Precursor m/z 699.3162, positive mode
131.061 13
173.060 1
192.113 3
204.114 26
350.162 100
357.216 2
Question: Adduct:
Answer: [2M+H]+
Question: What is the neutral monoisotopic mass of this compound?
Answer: 349.1539
Question: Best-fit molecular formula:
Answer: C19H19N5O2
Question: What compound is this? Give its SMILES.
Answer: O=C(Cn1ncc2ccccc21)Nc1cccc(N2CCCNC2=O)c1
Question: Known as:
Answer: 2-(1H-indazol-1-yl)-N-[3-(2-oxo-1,3-diazinan-1-yl)phenyl]acetamide
Question: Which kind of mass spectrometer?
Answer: Bruker timsTOF Pro 2
Question: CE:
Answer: 20/40/60 eV combined
Question: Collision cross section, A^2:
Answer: 257.9
